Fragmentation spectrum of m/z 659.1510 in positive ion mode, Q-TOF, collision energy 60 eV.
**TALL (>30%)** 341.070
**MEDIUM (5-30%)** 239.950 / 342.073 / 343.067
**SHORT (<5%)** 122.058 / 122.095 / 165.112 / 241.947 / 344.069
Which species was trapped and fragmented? [2M+Na]+. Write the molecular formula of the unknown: C13H19ClN2O3S. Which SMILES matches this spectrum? CC(C)N(C(=O)CS(=O)(=O)c1ncccc1Cl)C(C)C.
